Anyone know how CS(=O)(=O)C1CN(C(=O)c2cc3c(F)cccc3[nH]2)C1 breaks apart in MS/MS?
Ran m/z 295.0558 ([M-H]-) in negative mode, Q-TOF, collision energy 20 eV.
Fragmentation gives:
strong (>30%): 189.047 295.057
medium (5-30%): 78.987 215.063 217.078
weak (<5%): 63.963 134.041
Ion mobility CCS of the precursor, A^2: 165.3
